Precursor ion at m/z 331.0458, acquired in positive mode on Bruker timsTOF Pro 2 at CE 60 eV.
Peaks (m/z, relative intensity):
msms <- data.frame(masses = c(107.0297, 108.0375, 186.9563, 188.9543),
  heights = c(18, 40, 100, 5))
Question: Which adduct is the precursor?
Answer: [M+H]+
Question: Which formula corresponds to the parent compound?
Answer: C13H16BrFN2O2
Question: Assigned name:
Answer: (2R,3S)-4-[(4-bromo-2-fluorophenyl)methyl]-2-methylmorpholine-3-carboxamide
Question: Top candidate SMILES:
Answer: CC1OCCN(Cc2ccc(Br)cc2F)C1C(N)=O
